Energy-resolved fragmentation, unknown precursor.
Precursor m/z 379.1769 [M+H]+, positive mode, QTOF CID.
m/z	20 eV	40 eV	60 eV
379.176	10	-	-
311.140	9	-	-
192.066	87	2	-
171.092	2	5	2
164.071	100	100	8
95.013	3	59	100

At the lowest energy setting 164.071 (C9H10NO2+) is the base peak; at the highest, 95.013 (C5H3O2+) is.
Fragments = 192.066 C10H10NO3+, 164.071 C9H10NO2+, 95.013 C5H3O2+
Formula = C21H22N4O3
Smiles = O=C(NCc1ccc(Cn2cccn2)cc1)C1CCCN1C(=O)c1ccco1
